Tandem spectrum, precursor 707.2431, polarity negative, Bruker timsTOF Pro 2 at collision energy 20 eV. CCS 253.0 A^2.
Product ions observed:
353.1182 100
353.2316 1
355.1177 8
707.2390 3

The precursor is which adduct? [2M-H]-
Exact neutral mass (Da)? 354.1249
From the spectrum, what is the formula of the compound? C16H22N2O5S
Proposed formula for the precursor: C32H43N4O10S2-
